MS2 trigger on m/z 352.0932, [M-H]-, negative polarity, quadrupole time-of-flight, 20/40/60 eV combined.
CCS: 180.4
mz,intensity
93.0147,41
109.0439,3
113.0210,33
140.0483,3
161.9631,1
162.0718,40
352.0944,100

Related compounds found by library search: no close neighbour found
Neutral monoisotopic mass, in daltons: 353.1010
Formula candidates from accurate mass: C16H17F2N3O2S (-1.4 ppm), C11H12FN9O4 (+2.4 ppm), C17H18F2NO3P (+3.5 ppm), C10H20ClN7O3S (-9.1 ppm); 97 CHNOPSFCl formulas within 10 ppm
Which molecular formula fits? C16H17F2N3O2S
For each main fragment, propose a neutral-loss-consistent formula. 113.0210 C6H3F2-; 93.0147 C6H2F-
RDB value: 9
Structure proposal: O=S(=O)(NC1CCN(c2ccccn2)CC1)c1c(F)cccc1F
